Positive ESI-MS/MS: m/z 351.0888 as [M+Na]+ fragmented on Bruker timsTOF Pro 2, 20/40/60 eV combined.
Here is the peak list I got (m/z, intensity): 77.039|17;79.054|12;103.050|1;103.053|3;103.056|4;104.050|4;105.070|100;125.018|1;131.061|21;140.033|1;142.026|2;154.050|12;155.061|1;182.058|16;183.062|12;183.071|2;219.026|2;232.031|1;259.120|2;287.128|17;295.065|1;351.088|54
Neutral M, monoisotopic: 328.0994. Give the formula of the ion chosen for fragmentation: C16H16N4NaO2S+. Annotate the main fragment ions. 183.062 C8H8N4Na+; 105.070 C8H9+; 79.054 C6H7+; 77.039 C6H5+. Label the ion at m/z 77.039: C6H5+. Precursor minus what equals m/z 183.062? C8H8O2S. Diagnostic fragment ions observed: 77.039 = phenyl. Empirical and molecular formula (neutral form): C16H16N4O2S. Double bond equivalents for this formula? 11. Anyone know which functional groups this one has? benzene ring. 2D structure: Cc1ccc(CS(=O)(=O)Cc2nnnn2-c2ccccc2)cc1.
